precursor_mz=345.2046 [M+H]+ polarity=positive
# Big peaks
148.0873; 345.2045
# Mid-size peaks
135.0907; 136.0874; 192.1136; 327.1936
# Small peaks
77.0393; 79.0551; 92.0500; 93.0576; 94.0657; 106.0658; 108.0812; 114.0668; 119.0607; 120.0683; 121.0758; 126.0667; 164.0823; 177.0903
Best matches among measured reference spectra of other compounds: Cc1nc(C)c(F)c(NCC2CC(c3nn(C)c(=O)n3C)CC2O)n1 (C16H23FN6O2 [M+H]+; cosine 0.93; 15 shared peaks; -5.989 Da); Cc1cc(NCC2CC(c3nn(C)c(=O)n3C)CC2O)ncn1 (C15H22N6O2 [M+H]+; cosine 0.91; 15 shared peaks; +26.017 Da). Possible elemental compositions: C22H29FS (-0.2 ppm), C17H24N6O2 (+3.6 ppm), C13H29FN2O7 (+4.2 ppm), C13H30ClFN4O3 (-5.0 ppm); 35 CHNOPSFCl formulas within 10 ppm. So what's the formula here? C17H24N6O2. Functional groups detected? alcohol. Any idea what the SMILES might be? Cn1nc(C2CC(O)C(CNc3cc4c(nn3)CCC4)C2)n(C)c1=O. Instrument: Bruker timsTOF Pro 2. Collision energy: stepped 20/40/60 eV.
